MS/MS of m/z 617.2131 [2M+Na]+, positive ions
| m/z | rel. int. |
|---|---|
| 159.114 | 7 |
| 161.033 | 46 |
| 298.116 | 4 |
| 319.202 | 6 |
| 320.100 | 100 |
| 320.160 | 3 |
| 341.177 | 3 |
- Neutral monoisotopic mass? 297.1113
- Based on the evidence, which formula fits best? C16H15N3O3
- What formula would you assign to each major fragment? 320.100 C16H15N3NaO3+
- So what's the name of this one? 2-(5-methylpyrazine-2-carbonyl)-1,2,3,4-tetrahydroisoquinoline-3-carboxylic acid
- Structure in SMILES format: Cc1cnc(C(=O)N2Cc3ccccc3CC2C(=O)O)cn1
- MS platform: Bruker timsTOF Pro 2
- Which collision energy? stepped 20/40/60 eV
- CCS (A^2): 277.7
